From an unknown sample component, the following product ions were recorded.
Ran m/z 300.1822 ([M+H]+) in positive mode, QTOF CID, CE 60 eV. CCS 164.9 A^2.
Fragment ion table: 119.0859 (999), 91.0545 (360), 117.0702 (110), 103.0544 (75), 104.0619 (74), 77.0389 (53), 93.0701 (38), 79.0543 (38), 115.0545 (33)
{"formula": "C16H21N5O", "smiles": "Cc1ccc(C)c(CN(C)Cc2nnc3n2CCNC3=O)c1"}
